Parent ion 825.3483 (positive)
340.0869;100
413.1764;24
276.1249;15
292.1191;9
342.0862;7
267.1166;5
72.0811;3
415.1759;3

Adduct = [2M+H]+
Formula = C20H24N6O2S
Fragments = 276.1249 C16H14N5+; 72.0811 C4H10N+
Smiles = CCN(CC)S(=O)(=O)c1ccc2c(c1)CCN2Cc1nnnn1-c1ccccc1
Instrument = Bruker timsTOF Pro 2
Collision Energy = 40 eV
Ccs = 277.7
